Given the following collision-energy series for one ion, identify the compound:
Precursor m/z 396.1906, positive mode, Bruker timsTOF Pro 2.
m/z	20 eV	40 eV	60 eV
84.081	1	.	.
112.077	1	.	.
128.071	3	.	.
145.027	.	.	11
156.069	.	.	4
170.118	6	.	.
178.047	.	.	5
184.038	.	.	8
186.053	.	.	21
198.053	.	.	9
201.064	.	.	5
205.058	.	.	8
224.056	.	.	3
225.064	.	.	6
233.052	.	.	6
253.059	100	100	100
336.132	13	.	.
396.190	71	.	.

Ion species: [M+H]+
Major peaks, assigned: 336.132 C17H17F3N3O+; 253.059 C12H8F3N2O+; 145.027 C7H4F3+
Chemical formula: C20H24F3N3O2
Connectivity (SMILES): CCCOC1CCCN(C(=O)c2cnn(-c3cccc(C(F)(F)F)c3)c2C)C1
